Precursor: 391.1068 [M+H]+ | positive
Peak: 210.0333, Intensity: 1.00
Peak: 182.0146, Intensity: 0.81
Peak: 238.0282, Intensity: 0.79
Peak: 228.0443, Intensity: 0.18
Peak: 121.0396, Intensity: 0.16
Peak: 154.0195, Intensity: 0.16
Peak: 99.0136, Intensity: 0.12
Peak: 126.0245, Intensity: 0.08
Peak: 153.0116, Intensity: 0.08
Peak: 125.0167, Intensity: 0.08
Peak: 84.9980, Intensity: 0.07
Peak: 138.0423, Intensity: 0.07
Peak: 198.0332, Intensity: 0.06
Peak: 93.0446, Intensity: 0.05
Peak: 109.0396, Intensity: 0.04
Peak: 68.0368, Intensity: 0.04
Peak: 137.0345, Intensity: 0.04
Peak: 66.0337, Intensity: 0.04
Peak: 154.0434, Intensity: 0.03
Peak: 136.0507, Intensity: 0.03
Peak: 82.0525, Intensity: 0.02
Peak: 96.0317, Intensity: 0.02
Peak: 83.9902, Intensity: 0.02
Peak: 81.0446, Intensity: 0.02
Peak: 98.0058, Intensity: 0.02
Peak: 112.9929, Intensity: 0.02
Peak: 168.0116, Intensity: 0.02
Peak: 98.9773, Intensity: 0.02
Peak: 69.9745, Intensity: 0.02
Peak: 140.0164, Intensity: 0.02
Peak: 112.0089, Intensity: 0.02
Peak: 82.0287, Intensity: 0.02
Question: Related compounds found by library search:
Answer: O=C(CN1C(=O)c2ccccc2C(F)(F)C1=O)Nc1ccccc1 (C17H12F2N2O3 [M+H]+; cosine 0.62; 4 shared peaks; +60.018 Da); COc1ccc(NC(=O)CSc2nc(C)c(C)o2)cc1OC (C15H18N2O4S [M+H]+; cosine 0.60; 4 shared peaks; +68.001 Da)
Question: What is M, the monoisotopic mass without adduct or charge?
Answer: 390.0998
Question: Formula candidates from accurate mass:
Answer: C17H18N4O5S (-0.7 ppm), C18H24Cl2O5 (-1.4 ppm), C13H21ClF2N2O7 (-2.6 ppm); 87 CHNOPSFCl formulas within 5 ppm
Question: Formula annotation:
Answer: C17H18N4O5S
Question: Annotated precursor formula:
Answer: C17H19N4O5S+
Question: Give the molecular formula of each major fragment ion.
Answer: 238.0282 C9H8N3O3S+; 210.0333 C8H8N3O2S+; 182.0146 C7H6N2O2S+
Question: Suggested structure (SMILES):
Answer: COc1ccc(NC(=O)Cn2ncc3c(c2=O)N(C)C(=O)CS3)c(OC)c1
Question: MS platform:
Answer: Orbitrap ID-X, MSn scans merged into one pseudo-MS2
Question: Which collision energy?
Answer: stepped or merged NCE 15/20/40/60
